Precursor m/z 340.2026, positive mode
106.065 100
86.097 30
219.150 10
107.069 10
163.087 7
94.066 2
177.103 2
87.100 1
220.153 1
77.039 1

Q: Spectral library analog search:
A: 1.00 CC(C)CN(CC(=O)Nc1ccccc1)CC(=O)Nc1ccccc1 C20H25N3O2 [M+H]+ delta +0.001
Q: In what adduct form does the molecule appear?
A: [M+NH4]+
Q: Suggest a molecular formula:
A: C20H22N2O2
Q: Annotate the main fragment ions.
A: 163.087 C9H11N2O+; 106.065 C7H8N+
Q: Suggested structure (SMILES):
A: Cc1ccccc1C(=O)NCC(=O)NCc1ccc(C2CC2)cc1
Q: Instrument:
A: Bruker timsTOF Pro 2
Q: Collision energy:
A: 40 eV
Q: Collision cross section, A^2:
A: 189.7
